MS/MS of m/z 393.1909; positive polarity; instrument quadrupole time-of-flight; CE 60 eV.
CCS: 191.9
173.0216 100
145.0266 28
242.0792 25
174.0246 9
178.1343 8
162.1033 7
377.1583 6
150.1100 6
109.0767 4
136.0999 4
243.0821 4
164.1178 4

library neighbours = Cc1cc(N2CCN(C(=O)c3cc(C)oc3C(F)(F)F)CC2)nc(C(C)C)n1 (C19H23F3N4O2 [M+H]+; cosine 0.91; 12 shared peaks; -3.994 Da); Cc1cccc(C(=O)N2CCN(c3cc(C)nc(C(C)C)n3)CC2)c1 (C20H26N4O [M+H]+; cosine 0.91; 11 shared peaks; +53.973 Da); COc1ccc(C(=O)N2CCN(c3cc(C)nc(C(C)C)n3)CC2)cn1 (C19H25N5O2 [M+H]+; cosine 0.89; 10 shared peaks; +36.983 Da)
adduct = [M+H]+
candidate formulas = C15H21FN10O2 (+0.8 ppm), C20H23F3N4O (+3.1 ppm), C23H22F2N4 (+6.0 ppm), C12H25FN10O2S (-7.8 ppm); 94 CHNOPSFCl formulas within 10 ppm
formula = C20H23F3N4O
groups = amide, benzene ring, piperazine, pyrimidine, trifluoromethyl
smiles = c1cccc(C(F)(F)F)c1C(=O)N1CCN(c2cc(C)nc(C(C)C)n2)CC1
